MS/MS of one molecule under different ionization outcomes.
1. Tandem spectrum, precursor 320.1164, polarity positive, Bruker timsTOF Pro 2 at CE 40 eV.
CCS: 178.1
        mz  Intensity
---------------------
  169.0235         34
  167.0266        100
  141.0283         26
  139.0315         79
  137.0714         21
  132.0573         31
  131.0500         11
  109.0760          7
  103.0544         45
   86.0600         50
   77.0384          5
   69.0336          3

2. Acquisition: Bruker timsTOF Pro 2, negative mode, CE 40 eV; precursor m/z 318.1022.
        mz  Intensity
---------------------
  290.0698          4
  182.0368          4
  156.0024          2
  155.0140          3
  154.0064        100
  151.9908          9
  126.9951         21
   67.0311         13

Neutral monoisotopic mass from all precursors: 319.1091 from 320.1164 as [M+H]+; 319.1095 from 318.1022 as [M-H]-.
Composition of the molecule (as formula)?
C16H18ClN3O2
Annotate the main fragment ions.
from the [M-H]- precursor, 290.0698 C14H13ClN3O2-; 154.0064 C7H5ClNO-; 151.9908 C7H3ClNO-; 126.9951 C6H4ClO-; 67.0311 C3H3N2-
Deduced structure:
O=C(CCCn1cccn1)NC1CCOc2c(Cl)cccc21
Which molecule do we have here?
N-(8-chloro-3,4-dihydro-2H-1-benzopyran-4-yl)-4-(1H-pyrazol-1-yl)butanamide
